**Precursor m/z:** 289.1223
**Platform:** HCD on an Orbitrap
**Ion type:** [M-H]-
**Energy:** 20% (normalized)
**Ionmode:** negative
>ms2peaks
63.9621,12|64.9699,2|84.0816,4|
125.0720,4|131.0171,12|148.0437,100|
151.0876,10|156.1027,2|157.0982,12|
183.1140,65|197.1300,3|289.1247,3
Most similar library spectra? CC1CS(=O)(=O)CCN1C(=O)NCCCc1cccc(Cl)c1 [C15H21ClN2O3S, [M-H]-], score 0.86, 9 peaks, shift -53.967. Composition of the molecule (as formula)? C12H22N2O4S. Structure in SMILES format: C(NC(=O)N1CCS(=O)(=O)CC1C)C1(OC)CCC1.
